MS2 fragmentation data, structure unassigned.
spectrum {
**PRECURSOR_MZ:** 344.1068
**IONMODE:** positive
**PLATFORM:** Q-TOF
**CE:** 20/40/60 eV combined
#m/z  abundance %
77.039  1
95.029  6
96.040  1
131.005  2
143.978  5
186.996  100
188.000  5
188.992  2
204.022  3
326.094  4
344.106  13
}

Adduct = [M+H]+
Neutral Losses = H2O (water) to 326.094
Formula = C16H19ClFNO4
Groups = amide, alcohol, methoxy, benzene ring, aryl fluoride, aryl chloride
Name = 2-chloro-6-fluoro-N-[(1R,3R)-3-hydroxy-7-oxaspiro[3.5]nonan-1-yl]-4-methoxybenzamide
Smiles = COc1cc(F)c(C(=O)NC2CC(O)C23CCOCC3)c(Cl)c1
